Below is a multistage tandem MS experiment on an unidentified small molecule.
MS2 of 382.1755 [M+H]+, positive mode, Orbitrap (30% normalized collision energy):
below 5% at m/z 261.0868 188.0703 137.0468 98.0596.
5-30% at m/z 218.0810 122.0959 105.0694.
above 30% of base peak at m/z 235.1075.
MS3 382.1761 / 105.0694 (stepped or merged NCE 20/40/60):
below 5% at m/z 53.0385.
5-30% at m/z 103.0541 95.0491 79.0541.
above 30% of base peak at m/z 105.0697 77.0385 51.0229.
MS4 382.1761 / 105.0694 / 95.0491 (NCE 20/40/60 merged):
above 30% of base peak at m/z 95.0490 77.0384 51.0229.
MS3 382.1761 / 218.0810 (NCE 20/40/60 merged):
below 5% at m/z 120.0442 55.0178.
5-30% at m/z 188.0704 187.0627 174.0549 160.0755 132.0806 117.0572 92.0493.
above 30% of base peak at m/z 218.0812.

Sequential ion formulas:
C21H24N3O4+, minus C13H15N3O4 gives C8H9+
C21H24N3O4+, minus C9H12N2O gives C12H12NO3+
Formula: C21H23N3O4
Smiles: c1cccc(CCNC(=O)NCC2CC(=O)N(c3ccc4c(c3)OCO4)C2)c1
